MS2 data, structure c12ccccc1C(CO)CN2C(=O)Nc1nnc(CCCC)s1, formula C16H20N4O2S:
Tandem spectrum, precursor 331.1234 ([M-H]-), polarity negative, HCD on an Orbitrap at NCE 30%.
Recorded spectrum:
Major (over 30%) at m/z 116.0500 [C8H6N-] 118.0657 [C8H8N-] 148.0762 [C9H10NO-].
Moderate (5 to 30%) at m/z 57.9751 156.0594 [C6H10N3S-] 331.1228 [C16H19N4O2S-].
Minor (up to 5%) at m/z 182.0384 [C7H8N3OS-] 216.0770.
